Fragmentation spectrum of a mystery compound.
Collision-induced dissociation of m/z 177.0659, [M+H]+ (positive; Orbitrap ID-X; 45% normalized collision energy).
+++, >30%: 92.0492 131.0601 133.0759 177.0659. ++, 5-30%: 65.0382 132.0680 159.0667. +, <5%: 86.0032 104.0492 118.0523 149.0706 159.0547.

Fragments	159.0547 C9H7N2O+, 133.0759 C8H9N2+, 132.0680 C8H8N2+, 131.0601 C8H7N2+
Formula	C9H8N2O2
Smiles	Cn1cnc2cc(C(=O)O)ccc21
